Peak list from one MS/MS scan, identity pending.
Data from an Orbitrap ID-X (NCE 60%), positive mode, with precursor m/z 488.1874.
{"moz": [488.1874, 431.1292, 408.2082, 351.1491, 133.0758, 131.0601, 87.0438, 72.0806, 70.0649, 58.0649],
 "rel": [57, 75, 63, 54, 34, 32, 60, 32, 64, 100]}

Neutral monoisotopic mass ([M+H]+): 488.1874 - 1.0073 = 487.1801 Da
For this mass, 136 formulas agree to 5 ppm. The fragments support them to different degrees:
C15H34N7O5PS2 +0.2 ppm, 94%
C23H34ClNO6S +1.2 ppm, 87%
C25H25N7O2S +2.2 ppm, 100%
Result: C25H25N7O2S explains the most MS/MS signal at +2.2 ppm, RDBE 17.
Subformula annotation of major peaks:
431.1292 C22H19N6O2S+, loss of C3H7N
408.2082 C25H24N6+, loss of H2NO2S
72.0806 C4H10N+, loss of C21H16N6O2S
70.0649 C4H8N+, loss of C21H18N6O2S
58.0649 C3H8N+, loss of C22H18N6O2S
With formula C25H25N7O2S, the structure that explains the spectrum is n1c(-c2ccc3nc(-c4ccc(S(N)(=O)=O)cc4)[nH]c3c2)[nH]c2cc(N3CCN(C)CC3)ccc12.
